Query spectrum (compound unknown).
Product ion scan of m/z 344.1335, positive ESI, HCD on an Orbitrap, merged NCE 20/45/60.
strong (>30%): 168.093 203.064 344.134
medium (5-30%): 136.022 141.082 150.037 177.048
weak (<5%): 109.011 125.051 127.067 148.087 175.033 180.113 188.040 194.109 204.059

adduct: [M+H]+
formula: C17H18FN5S
smiles: Cc1nc(C)c(F)c(N2CCN(c3nc4ccccc4s3)CC2)n1
name: 2-[4-(5-fluoro-2,6-dimethylpyrimidin-4-yl)piperazin-1-yl]-1,3-benzothiazole
